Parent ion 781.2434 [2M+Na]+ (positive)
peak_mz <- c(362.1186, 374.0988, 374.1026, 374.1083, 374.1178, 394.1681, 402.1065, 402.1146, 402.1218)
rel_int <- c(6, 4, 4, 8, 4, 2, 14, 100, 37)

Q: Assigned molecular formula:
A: C17H16F3N5O2
Q: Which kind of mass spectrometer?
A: Bruker timsTOF Pro 2
Q: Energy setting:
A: 40 eV
Q: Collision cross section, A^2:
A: 268.1
